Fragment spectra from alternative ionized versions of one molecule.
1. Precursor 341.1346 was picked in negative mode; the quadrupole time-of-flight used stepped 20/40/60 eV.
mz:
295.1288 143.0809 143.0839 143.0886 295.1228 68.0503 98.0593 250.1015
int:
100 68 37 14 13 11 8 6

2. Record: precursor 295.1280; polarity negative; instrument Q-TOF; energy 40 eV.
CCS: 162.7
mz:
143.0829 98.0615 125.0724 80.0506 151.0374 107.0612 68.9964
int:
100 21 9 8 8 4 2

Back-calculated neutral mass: 296.1364 from 341.1346 as [M+HCOO]-; 296.1353 from 295.1280 as [M-H]-.
{"formula": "C12H19F3N2O3", "fragments": "from the [M-H]- precursor, 151.0374 C6H6F3O-; 143.0829 C6H11N2O2-; 125.0724 C6H9N2O-; 98.0615 C5H8NO-; 80.0506 C5H6N-", "smiles": "C(=O)(CC(C)(C)C(F)(F)F)N1CCCC(O)(C(N)=O)C1"}
